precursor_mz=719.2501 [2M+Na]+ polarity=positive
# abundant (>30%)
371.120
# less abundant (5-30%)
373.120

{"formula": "C18H21FN2O2S", "instrument": "Bruker timsTOF Pro 2", "collision_energy": "20 eV", "ccs": "240.2"}
